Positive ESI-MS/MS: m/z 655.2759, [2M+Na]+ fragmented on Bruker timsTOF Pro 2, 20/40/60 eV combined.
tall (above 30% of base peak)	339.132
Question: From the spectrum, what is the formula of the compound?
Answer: C17H20N2O4
